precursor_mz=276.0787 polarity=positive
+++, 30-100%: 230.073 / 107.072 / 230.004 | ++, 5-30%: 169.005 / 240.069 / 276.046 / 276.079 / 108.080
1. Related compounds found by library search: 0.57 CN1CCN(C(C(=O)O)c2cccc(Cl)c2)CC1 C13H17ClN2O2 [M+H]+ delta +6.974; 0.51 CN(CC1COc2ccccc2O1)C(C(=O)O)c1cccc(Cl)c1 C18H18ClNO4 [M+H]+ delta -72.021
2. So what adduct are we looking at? [M+H]+
3. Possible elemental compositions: C15H14ClNO2 (+0.4 ppm), C11H15FNO4P (-3.1 ppm), C10H15Cl2N5 (+3.5 ppm); 15 CHNOPSFCl formulas within 5 ppm
4. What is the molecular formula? C15H14ClNO2
5. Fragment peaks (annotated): 230.073 C14H13ClN+, 169.005 C8H6ClO2+, 107.072 C7H9N+
6. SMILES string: C(Nc1ccccc1C)(C(=O)O)c1ccc(Cl)cc1
7. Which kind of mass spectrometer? Orbitrap ID-X
8. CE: NCE 15%
